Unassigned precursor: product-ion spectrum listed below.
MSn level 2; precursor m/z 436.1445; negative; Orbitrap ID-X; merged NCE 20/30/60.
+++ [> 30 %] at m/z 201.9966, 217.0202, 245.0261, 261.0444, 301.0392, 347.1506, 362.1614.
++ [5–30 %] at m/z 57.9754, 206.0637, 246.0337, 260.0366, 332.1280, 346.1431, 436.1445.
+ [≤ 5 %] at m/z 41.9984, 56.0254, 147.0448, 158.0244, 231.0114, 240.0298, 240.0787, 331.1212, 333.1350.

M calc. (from [M-H]-): 436.1445 + 1.0073 = 437.1518 Da
Only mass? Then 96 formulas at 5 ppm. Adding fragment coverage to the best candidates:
C22H23N5O3S -0.9 ppm, 100%
C18H27F3N3O2PS +0.9 ppm, 99%
C17H24ClN9OS +1.1 ppm, 100%
C13H25FN9O3PS -1.1 ppm, 100%
C16H24N9O2PS +1.5 ppm, 100%
Fragment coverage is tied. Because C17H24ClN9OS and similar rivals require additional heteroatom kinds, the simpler C22H23N5O3S is chosen (-0.9 ppm; RDBE 14).
Main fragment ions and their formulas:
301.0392 C13H9N4O3S-, loss of C9H13N
261.0444 C11H9N4O2S-, loss of C11H13NO
246.0337 C11H8N3O2S-, loss of C11H14N2O
206.0637 C11H12NOS-, loss of C11H10N4O2
147.0448 C9H7O2-, loss of C13H15N5OS
57.9754 CNS-, loss of C21H22N4O3
Compound: COc1cccc2cc(-c3nnc(SCC(=O)Nc4ccccc4C(C)C)n3N)oc12; Formula: C22H23N5O3S
Closely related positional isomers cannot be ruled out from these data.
